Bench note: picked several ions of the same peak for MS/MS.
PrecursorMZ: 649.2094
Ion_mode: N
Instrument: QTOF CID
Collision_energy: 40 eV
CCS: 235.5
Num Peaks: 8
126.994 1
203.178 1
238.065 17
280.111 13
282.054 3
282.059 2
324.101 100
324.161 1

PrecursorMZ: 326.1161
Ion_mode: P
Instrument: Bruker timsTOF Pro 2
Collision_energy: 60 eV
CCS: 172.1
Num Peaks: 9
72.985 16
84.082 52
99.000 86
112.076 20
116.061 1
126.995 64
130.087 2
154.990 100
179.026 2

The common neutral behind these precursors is 325.1083 from 649.2094 as [2M-H]-, 325.1088 from 326.1161 as [M+H]+.
Formula: C16H20ClNO4
Fragments: from the [M+H]+ precursor, 154.990 C7H4ClO2+; 126.995 C6H4ClO+; 112.076 C6H10NO+; 99.000 C5H4Cl+; 84.082 C5H10N+
Smiles: C1CC(C(=O)O)CN(C(=O)c2cc(Cl)ccc2OC(C)C)C1
